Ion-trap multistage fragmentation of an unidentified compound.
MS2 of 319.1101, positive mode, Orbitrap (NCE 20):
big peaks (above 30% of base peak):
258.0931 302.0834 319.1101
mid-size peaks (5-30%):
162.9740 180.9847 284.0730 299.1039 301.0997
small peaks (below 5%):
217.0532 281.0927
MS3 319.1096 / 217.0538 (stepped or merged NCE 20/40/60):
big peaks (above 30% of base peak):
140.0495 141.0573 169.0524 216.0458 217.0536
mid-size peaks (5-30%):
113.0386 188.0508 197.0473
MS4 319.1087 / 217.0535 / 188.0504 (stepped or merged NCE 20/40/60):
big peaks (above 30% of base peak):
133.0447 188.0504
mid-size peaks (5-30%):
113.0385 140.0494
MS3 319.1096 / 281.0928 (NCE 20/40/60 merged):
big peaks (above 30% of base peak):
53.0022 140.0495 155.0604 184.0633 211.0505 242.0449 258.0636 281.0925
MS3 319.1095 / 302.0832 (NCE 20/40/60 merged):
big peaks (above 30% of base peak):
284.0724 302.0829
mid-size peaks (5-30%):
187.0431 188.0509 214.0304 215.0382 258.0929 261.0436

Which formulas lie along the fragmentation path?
C16H16FN2O4+, minus C4H8NO2 gives C12H8FNO2+, minus CHO gives C11H7FNO+
C16H16FN2O4+, minus H3N gives C16H13FNO4+
ADDUCT	[M+H]+
FORMULA	C16H15FN2O4
CLASS	Quinolines and derivatives / Quinoline carboxylic acids
SMILES	CC1COc2c(C3(N)CC3)c(F)cc3c(=O)c(C(=O)O)cn1c23
NAME	Pazufloxacin
